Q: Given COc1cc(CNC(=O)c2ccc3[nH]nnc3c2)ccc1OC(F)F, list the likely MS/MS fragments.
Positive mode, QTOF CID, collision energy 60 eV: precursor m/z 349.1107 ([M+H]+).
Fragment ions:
90.0340  44
91.0545  12
94.0416  20
118.0292  46
119.0482  16
122.0365  35
137.0602  100
146.0357  11
CCS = 176.0
